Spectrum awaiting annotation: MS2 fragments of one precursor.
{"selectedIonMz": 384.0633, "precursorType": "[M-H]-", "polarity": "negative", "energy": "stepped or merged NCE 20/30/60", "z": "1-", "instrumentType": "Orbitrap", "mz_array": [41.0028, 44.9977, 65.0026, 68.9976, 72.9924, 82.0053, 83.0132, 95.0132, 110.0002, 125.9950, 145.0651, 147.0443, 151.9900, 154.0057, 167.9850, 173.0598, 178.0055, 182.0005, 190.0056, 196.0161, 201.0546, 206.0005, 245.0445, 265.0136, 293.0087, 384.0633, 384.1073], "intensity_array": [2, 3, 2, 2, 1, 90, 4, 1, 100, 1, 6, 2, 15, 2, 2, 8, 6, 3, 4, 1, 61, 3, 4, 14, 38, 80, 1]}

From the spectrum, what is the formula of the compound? C20H16ClNO5. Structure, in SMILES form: COc1ccc(Cl)cc1NC(=O)c1cc(=O)c(OCc2ccccc2)co1.
